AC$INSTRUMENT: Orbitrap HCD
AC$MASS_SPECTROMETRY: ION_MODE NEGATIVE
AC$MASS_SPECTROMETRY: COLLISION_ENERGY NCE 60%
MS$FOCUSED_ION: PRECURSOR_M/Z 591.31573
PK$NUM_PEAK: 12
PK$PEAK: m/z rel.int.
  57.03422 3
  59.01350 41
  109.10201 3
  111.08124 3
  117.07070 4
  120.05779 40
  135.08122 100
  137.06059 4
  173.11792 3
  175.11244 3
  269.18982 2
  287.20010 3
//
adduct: [M-H]-
formula: C32H48O10
fragments: 175.11244 C12H15O-; 137.06059 C8H9O2-; 135.08122 C9H11O-; 120.05779 C8H8O-; 117.07070 C9H9-; 109.10201 C8H13-; 59.01350 C2H3O2-; 57.03422 C3H5O-
diagnostic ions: 59.01350 = acetate or sugar cross-ring ion
rdbe: 9
class: Triterpenoids
np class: Terpenoids / Triterpenoids / Cucurbitane triterpenoids
smiles: CC(=O)OC(C)(C)CCC(=O)C(C)(O)C1C(O)CC2(C)C3CC=C(C(C)(C)C(=O)O)C(CC(=O)O)C3(C)C(=O)CC12C
reported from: Trichosanthes cucumeroides
